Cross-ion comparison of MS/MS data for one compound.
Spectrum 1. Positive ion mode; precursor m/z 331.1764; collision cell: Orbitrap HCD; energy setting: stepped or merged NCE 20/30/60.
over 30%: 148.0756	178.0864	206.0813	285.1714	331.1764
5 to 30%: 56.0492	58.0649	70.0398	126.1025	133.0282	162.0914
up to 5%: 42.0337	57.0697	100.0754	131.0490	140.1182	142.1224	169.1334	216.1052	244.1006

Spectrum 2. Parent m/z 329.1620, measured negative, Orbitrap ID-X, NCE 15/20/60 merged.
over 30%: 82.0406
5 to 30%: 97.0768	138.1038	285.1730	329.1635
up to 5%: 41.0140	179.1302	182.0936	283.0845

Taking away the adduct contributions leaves 330.1691 from 331.1764 as [M+H]+; 330.1693 from 329.1620 as [M-H]-.
{"formula": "C17H22N4O3", "fragments": "from the [M-H]- precursor, 285.1730 C16H21N4O-, 138.1038 C7H12N3-, 82.0406 C3H4N3-", "smiles": "C1CN(Cc2ncnn2CC(C)C)C(C(=O)O)c2ccccc2O1"}
